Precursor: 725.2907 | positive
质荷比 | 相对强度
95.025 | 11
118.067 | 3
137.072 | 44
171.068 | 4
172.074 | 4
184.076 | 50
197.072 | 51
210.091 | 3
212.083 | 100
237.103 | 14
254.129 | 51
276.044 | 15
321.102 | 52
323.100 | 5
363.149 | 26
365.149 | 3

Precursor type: [2M+H]+. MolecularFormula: C17H22N4O3S. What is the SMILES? CCNS(=O)(=O)c1ccc2c(c1)N(C(=O)c1cnn(C(C)C)c1)CC2. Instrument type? Bruker timsTOF Pro 2. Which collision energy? 60 eV. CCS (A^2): 263.3.
